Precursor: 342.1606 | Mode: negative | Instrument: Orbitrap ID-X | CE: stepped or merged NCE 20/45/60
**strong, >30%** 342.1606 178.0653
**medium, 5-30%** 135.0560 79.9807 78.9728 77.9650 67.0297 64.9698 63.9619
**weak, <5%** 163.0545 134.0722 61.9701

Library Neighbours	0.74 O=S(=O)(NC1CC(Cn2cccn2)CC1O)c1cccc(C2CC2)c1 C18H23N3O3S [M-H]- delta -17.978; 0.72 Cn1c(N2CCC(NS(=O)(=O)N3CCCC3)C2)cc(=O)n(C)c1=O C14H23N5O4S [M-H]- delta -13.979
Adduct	[M-H]-
Neutral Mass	343.1678
Formula	C14H25N5O3S
Precursor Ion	C14H24N5O3S-
Smiles	CN1CCN(S(=O)(=O)NC2CC(Cn3cccn3)CC2O)CC1
